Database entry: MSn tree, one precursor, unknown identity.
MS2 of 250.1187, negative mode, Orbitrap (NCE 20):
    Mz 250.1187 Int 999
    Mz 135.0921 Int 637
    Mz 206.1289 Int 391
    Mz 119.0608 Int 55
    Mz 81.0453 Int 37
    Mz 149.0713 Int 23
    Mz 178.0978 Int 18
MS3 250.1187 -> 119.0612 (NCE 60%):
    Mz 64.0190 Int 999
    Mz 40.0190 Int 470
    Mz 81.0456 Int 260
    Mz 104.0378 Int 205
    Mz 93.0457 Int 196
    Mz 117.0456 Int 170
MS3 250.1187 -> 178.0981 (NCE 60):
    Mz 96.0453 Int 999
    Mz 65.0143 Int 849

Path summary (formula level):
C12H16N3O3- -(C5H9NO3)-> C7H7N2-
C12H16N3O3- -(C3H4O2)-> C9H12N3O-
1. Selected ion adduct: [M-H]-
2. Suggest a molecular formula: C12H17N3O3
3. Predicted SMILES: CCN1C(=O)CCC(C(=O)O)C1c1nccn1C
